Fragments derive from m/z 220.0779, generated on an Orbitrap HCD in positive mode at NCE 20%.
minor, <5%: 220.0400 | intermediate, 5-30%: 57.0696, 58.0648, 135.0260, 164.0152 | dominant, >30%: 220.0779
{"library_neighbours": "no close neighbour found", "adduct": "[M+H]+", "neutral_mass": "219.0707", "formula": "C9H11F2NO3", "precursor_ion": "C9H12F2NO3+", "smiles": "CC(C)(C)c1nc(C(F)F)c(C(=O)O)o1"}
